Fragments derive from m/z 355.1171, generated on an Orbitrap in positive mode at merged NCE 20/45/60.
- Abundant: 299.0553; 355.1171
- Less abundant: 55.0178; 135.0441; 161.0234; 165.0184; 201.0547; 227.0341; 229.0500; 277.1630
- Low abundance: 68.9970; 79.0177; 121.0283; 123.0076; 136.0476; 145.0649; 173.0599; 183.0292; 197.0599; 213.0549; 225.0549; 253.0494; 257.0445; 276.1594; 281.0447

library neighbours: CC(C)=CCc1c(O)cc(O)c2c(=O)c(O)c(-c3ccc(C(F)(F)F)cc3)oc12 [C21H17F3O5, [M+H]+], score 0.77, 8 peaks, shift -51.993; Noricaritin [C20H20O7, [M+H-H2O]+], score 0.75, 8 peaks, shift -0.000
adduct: [M+H]+
formula: C20H18O6
class: Phenylpropanoids and polyketides / Isoflavonoids
np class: Shikimates and Phenylpropanoids; Isoflavonoids
smiles: CC(C)=CCc1c(O)cc(O)c2c(=O)c(-c3ccc(O)cc3O)coc12
name: 2,3-Dehydrokievitone
